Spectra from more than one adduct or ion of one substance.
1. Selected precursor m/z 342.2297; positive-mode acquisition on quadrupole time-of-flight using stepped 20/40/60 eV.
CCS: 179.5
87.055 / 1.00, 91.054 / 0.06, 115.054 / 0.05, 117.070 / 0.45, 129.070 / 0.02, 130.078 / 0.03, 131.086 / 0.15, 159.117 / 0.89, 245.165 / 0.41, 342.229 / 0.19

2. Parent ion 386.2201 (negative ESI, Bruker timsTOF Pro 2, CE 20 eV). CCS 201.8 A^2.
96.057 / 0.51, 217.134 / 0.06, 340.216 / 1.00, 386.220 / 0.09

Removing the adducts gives 341.2224 from 342.2297 as [M+H]+, 341.2219 from 386.2201 as [M+HCOO]-.
Question: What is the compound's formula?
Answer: C19H27N5O
Question: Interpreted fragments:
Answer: from the [M+HCOO]- precursor, 340.216 C19H26N5O-; 217.134 C13H17N2O-; 96.057 C4H6N3-
Question: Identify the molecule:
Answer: 3-[2-(3-ethyl-4H-1,2,4-triazol-4-yl)ethyl]-1-[1-(5,6,7,8-tetrahydronaphthalen-2-yl)ethyl]urea
Question: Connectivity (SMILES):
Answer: CCc1nncn1CCNC(=O)NC(C)c1ccc2c(c1)CCCC2
